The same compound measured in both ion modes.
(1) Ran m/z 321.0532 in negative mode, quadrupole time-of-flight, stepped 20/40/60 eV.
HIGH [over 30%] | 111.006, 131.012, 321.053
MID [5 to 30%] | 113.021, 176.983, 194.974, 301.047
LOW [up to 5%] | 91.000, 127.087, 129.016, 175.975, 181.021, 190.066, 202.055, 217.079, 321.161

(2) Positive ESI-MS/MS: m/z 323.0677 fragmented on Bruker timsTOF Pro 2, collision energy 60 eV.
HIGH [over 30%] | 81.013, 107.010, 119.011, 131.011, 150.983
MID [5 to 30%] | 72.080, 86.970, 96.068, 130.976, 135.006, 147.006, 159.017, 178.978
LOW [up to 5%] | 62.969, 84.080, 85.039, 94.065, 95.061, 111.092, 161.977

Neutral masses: 322.0605 from 321.0532 as [M-H]-, 322.0604 from 323.0677 as [M+H]+.
1. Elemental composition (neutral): C12H13F3N2O3S
2. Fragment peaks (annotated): from the [M-H]- precursor, 301.047 C12H11F2N2O3S-; 194.974 C6H2F3O2S-; 176.983 C6H3F2O2S-; 131.012 C6H2F3-; 113.021 C6H3F2-
3. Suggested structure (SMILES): CC1(C)CNC(=O)C1NS(=O)(=O)c1ccc(F)c(F)c1F
